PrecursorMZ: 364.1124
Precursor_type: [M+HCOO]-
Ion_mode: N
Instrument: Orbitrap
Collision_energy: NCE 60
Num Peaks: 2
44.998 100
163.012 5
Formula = C13H16F3N3O3
Rdbe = 6
Smiles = O=C(NCCn1nc(C(F)(F)F)ccc1=O)C1CCOCC1
